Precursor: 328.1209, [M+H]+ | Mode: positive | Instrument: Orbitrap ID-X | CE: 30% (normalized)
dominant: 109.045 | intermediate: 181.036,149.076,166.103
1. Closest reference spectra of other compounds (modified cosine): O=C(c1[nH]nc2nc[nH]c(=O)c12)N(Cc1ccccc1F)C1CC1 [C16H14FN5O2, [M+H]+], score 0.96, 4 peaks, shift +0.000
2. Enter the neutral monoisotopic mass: 327.1132
3. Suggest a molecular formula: C16H14FN5O2
4. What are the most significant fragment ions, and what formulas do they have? 166.103 C10H13FN+, 149.076 C10H10F+, 109.045 C7H6F+
5. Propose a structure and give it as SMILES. c1(C(=O)N(Cc2ccccc2F)C2CC2)[nH]nc2c(=O)[nH]cnc12
6. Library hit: N-cyclopropyl-N-[(2-fluorophenyl)methyl]-7-oxo-1H,6H,7H-pyrazolo[4,3-d]pyrimidine-3-carboxamide
